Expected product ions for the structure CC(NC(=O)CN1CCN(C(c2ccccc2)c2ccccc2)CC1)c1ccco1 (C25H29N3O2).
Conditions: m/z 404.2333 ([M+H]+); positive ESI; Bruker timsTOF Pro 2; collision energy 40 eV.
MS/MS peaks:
MEDIUM, 5-30%: 165.0703, 152.0624
LARGE, 30-100%: 167.0863
CCS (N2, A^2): 199.0
